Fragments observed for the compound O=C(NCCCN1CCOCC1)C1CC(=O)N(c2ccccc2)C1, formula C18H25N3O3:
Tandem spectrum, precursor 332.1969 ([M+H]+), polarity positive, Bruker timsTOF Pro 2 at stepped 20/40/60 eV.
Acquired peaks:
large [> 30 %] | 106.066 [C7H8N+]; 140.071 [C7H10NO2+]; 332.198 [C18H26N3O3+]
medium [5–30 %] | 112.040 [C5H6NO2+]
small [≤ 5 %] | 77.039 [C6H5+]; 79.055 [C6H7+]; 84.045 [C4H6NO+]; 100.076 [C5H10NO+]; 128.108 [C7H14NO+]; 245.129 [C14H17N2O2+]
